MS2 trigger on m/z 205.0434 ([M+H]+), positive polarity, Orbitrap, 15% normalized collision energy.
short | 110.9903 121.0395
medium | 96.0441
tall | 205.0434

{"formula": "C10H8N2OS", "precursor_ion": "C10H9N2OS+", "class": "Thiophene carboxylic acids and derivatives", "smiles": "O=C(Nc1cccnc1)c1cccs1"}
